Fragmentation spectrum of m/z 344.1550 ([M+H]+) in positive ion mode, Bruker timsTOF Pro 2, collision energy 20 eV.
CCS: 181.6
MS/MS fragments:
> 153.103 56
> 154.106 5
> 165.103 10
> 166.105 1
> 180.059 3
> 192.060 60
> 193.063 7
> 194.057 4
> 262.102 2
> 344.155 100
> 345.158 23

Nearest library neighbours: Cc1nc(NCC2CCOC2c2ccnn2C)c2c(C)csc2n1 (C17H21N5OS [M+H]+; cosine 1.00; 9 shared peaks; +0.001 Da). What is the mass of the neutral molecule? 343.1467. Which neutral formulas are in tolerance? C17H21N5OS (+3.0 ppm), C9H17F4N9O (-4.4 ppm), C14H31ClNO2PS (-7.1 ppm), C14H27F2NO2S2 (+7.6 ppm); 49 CHNOPSFCl formulas within 10 ppm. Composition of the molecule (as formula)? C17H21N5OS. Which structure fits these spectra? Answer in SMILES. c1(C2OCCC2CNc2nc(CC)nc3sccc23)ccnn1C.
